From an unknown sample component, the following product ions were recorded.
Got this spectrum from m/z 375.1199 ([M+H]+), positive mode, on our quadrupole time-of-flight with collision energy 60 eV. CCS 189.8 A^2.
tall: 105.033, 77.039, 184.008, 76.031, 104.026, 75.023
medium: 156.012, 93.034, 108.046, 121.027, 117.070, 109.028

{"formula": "C16H20F2N2O4S", "groups": "amide, sulfonamide, benzene ring, pyrrolidine", "smiles": "O=C(c1cccc(S(=O)(=O)NCC2CC2)c1)N1CCC(OC(F)F)C1"}
